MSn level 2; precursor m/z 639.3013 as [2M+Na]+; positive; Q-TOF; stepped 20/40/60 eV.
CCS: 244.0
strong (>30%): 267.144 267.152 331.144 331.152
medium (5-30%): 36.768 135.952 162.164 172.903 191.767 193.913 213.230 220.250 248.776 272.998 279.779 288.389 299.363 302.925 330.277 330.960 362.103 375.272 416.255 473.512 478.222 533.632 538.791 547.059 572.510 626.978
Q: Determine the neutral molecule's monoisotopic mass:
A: 308.1558
Q: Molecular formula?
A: C16H24N2O2S
Q: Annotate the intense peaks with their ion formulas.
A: 267.152 C14H23N2OS+
Q: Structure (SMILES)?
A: CC(CS(C)=O)NC(=O)N(C)CC1(c2ccccc2)CC1
Q: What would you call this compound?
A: 3-(1-methanesulfinylpropan-2-yl)-1-methyl-1-[(1-phenylcyclopropyl)methyl]urea
